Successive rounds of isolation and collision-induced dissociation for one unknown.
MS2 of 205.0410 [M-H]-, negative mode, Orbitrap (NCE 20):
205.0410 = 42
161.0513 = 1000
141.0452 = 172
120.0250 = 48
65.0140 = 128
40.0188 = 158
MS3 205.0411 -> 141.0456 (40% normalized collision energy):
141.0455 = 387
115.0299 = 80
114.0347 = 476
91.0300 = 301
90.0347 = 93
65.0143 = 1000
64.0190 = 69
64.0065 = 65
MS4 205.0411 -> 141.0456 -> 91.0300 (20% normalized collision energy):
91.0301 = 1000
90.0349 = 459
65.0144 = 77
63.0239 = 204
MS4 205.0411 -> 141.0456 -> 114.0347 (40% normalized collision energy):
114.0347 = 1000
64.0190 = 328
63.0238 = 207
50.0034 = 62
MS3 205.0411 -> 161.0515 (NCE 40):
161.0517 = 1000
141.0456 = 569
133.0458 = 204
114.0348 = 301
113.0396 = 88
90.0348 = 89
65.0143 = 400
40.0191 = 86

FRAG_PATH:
C10H6FN2O2- -(CHFO2)-> C9H5N2- -(C4H2)-> C5H3N2-
C10H6FN2O2- -(CHFO2)-> C9H5N2- -(CHN)-> C8H4N-
C10H6FN2O2- -(CO2)-> C9H6FN2-
{"formula": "C10H7FN2O2", "smiles": "O=C(O)c1cc(-c2ccccc2F)n[nH]1"}
